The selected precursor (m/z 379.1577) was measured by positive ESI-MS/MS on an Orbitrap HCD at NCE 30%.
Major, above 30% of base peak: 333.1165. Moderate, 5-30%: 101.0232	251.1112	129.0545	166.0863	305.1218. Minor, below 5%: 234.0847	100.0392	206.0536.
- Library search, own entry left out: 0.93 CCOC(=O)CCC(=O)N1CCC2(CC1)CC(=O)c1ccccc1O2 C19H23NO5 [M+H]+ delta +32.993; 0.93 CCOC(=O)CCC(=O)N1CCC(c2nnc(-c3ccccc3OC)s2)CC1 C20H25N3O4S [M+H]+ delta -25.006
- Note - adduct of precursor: [M+H]+
- Suggest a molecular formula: C15H21F3N4O4
- SMILES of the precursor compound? CCOC(=O)CCC(=O)N1CCC(n2nc(C(F)(F)F)n(C)c2=O)CC1
